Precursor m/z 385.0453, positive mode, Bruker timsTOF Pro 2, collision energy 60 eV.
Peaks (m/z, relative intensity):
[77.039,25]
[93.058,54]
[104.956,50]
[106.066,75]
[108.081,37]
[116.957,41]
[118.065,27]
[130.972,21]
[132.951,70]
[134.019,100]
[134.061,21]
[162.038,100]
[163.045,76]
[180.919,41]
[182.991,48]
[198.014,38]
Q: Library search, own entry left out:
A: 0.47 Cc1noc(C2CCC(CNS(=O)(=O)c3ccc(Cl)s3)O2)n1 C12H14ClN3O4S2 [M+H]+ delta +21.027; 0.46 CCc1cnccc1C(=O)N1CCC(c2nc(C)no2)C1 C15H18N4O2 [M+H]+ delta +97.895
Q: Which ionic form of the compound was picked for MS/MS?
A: [M+H]+
Q: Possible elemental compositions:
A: C16H17ClN2O3S2 (+2.9 ppm), C11H23ClFO5PS2 (-4.4 ppm), C11H9ClF4N6O3 (+5.1 ppm); 224 CHNOPSFCl formulas within 10 ppm
Q: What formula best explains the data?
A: C16H17ClN2O3S2
Q: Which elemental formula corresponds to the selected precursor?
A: C16H18ClN2O3S2+
Q: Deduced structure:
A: CN(C(=O)C1CCN(S(=O)(=O)c2sccc2Cl)C1)c1ccccc1
